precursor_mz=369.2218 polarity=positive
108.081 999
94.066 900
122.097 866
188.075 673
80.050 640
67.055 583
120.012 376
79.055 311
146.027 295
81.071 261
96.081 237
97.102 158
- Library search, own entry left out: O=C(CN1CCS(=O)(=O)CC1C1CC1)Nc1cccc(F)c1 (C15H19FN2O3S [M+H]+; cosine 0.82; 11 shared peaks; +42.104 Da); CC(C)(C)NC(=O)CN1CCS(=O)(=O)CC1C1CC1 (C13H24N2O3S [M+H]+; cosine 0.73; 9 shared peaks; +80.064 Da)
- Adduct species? [M+H]+
- Neutral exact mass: 368.2134
- Which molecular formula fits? C19H32N2O3S
- Can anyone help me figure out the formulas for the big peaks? 188.075 C8H14NO2S+, 122.097 C8H12N+, 108.081 C7H10N+, 94.066 C6H8N+, 80.050 C5H6N+
- double_bond_equivalents: 5
- Which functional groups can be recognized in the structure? amide, sulfone, tertiary amine
- Structure, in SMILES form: CC1CCC(N(C(=O)CN2CCS(=O)(=O)CC2C2CC2)C2CC2)CC1
- Give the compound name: N-cyclopropyl-2-(3-cyclopropyl-1,1-dioxo-1lambda6-thiomorpholin-4-yl)-N-(4-methylcyclohexyl)acetamide
- Instrument: Bruker timsTOF Pro 2
- Collision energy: 60 eV
- CCS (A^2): 194.4
